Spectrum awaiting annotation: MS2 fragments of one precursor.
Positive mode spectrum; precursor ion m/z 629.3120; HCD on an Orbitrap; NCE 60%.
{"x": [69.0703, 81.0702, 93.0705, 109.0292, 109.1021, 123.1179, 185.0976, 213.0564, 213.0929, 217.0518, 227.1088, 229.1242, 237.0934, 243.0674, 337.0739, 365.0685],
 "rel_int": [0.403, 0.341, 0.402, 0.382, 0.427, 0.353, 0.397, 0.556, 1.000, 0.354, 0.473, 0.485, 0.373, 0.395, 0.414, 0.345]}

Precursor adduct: [M+H]+. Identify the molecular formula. C38H44O8. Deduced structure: C=C(C)C1CCC2(C)CC1c1c(O)c3c(c(CC=C(C)C)c1O2)OC12C(=CC4CC1C(C)(C)OC2(CC=C(C)C(=O)O)C4=O)C3=O. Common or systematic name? Gambogellic Acid. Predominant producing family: Clusiaceae.
